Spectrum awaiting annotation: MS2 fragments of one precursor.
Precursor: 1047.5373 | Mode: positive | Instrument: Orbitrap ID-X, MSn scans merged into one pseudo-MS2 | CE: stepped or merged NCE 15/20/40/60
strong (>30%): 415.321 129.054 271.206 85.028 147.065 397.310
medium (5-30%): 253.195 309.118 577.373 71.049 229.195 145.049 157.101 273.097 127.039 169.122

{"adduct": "[M+H]+", "neutral_mass": "1046.5298", "precursor_ion": "C51H83O22+", "fragments": "147.065 C6H11O4+, 129.054 C6H9O3+, 85.028 C4H5O2+", "formula": "C51H82O22", "rdbe": "11", "class": "Lipids and lipid-like molecules > Steroids and steroid derivatives", "np_class": "Terpenoids > Steroids", "groups": "alcohol, glycoside, steroid-type tetracycle", "smiles": "CC1=C(CCC(C)COC2OC(CO)C(O)C(O)C2O)OC2CC3C4CC=C5CC(OC6OC(CO)C(O)C(OC7OC(CO)C(O)C(O)C7O)C6OC6OC(C)C(O)C(O)C6O)CCC5(C)C4CCC3(C)C12", "name": "Pseudoprotogracillin"}
